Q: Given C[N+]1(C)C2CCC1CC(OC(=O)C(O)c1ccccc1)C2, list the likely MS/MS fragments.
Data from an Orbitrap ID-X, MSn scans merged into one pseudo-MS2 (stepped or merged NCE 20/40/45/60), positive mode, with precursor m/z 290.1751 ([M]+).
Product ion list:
67.0540|12 (C5H7+)
71.0727|7 (C4H9N+)
91.0540|19 (C7H7+)
93.0697|19 (C7H9+)
95.0490|12
138.1275|100 (C9H16N+)
156.1380|28 (C9H18NO+)
290.1746|74 (C17H24NO3+)
